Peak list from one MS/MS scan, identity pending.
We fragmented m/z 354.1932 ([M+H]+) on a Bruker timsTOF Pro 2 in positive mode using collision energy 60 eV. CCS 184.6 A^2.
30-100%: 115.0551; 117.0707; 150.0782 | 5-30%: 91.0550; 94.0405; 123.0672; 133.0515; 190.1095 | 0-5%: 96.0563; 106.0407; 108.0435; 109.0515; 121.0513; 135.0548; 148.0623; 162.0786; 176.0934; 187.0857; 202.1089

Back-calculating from [M+H]+, 354.1932 - 1.0073 yields a neutral mass of 353.1859 Da.
Elemental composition C19H23N5O2 (+2.1 ppm, RDBE 11), picked from 34 formulas within 10 ppm.
Peak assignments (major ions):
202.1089 C10H12N5+, loss of C9H12O2
190.1095 C9H12N5+, loss of C10H12O2
150.0782 C6H8N5+, loss of C13H16O2
148.0623 C6H6N5+, loss of C13H18O2
133.0515 C6H5N4+, loss of C13H19NO2
117.0707 C9H9+, loss of C10H15N5O2
115.0551 C9H7+, loss of C10H17N5O2
91.0550 C7H7+, loss of C12H17N5O2; benzyl/tropylium
Record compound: (2R,3R)-2-{6-[(2,3-dihydro-1H-inden-2-yl)(methyl)amino]-9H-purin-9-yl}butane-1,3-diol [C19H23N5O2] CC(O)C(CO)n1cnc2c(N(C)C3Cc4ccccc4C3)ncnc21
